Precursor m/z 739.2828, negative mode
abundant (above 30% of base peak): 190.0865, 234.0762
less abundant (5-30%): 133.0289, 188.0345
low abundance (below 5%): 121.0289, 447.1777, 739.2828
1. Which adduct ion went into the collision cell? [M-H]-
2. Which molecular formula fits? C37H48N4O8S2
3. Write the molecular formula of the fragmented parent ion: C37H47N4O8S2-
4. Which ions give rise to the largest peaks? 190.0865 C11H12NO2-; 133.0289 C8H5O2-
5. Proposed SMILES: CCCCC1(CCCC)CN(c2ccccc2)c2cc(SC)c(OCC(=O)NC(C(=O)NC(CC)C(=O)O)c3ccc(O)cc3)cc2S(=O)(=O)N1
6. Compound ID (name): Odevixibat
7. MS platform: Orbitrap ID-X
8. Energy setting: 20% (normalized)
